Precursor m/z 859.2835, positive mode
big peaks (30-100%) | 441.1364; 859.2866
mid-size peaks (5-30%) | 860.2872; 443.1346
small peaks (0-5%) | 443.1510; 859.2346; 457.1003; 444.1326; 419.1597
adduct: [2M+Na]+
formula: C23H22N4O2S
instrument: Bruker timsTOF Pro 2
collision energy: 20 eV
ccs: 286.1
